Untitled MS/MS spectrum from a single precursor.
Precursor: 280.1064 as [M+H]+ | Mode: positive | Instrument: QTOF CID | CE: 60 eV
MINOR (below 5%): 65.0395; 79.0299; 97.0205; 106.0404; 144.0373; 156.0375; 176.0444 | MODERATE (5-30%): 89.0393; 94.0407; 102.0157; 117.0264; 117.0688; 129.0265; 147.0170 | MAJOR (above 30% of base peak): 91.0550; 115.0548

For [M+H]+ the neutral molecule weighs 280.1064 - 1.0073 = 279.0991.
24 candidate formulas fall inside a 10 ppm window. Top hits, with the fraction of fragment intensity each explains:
C9H10FN9O -0.4 ppm, 79%
C14H12F3N3 +2.8 ppm, 95%
C8H14FN5O5 +4.4 ppm, 79%
C7H15FN7O2P -6.3 ppm, 80%
The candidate C14H12F3N3 wins on explained fragment intensity; error +2.8 ppm, RDBE 9.
Peak-by-peak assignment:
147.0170 C5H2F3N2+, loss of C9H11N
144.0373 C5H4F2N3+, loss of C9H9F
129.0265 C5H3F2N2+, loss of C9H10FN
117.0688 C9H9+, loss of C5H4F3N3
115.0548 C9H7+, loss of C5H6F3N3
94.0407 C4H4N3+, loss of C10H9F3
91.0550 C7H7+, loss of C7H6F3N3; benzyl/tropylium
89.0393 C7H5+, loss of C7H8F3N3
Fragment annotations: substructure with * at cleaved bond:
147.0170 *c1nccc(C(F)(F)F)n1
117.0688 *C1CC1c1ccccc1
115.0548 *C1CC1c1ccccc1
94.0407 *Nc1nccc(*)n1
The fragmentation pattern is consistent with FC(F)(F)c1ccnc(NC2CC2c2ccccc2)n1, formula C14H12F3N3.
